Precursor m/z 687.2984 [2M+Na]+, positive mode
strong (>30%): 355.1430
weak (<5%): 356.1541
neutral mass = 332.1536
formula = C18H21FN2O3
fragments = 355.1430 C18H21FN2NaO3+
instrument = Bruker timsTOF Pro 2
collision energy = 20/40/60 eV combined
ccs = 259.5
